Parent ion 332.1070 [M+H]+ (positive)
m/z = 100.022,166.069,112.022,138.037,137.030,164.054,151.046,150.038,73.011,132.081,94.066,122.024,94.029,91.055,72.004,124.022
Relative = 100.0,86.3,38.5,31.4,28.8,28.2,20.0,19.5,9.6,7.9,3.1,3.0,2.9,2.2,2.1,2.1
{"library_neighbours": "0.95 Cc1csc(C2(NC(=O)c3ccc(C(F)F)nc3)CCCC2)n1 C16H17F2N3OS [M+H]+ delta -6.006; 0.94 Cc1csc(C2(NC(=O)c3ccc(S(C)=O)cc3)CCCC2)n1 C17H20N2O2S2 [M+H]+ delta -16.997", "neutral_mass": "331.0991", "candidate_formulas": "C16H17N3O3S (+2.0 ppm), C12H16F2N5O2P (-3.8 ppm), C9H14FN9O2S (+6.7 ppm), C14H16F3N3OS (+9.4 ppm); 67 CHNOPSFCl formulas within 10 ppm", "formula": "C16H17N3O3S", "fragments": "166.069 C9H12NS+; 138.037 C7H8NS+; 137.030 C7H7NS+; 112.022 C5H6NS+; 100.022 C4H6NS+", "smiles": "Cc1csc(C2(NC(=O)c3cccc(C(=O)O)n3)CCCC2)n1", "instrument": "Bruker timsTOF Pro 2", "collision_energy": "60 eV", "ccs": "176.1"}
